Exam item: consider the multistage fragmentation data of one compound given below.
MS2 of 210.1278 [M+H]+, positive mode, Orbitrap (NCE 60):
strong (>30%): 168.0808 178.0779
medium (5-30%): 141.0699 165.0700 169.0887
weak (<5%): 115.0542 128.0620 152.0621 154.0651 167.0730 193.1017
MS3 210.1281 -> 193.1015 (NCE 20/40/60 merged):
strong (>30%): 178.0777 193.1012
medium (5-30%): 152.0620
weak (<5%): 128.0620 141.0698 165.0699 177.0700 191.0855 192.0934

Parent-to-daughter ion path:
C15H16N+ -(H3N)-> C15H13+
1. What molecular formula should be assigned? C15H15N
2. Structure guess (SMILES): c1ccc2cc(C34CNCC3C4)ccc2c1
3. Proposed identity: Centanafadine
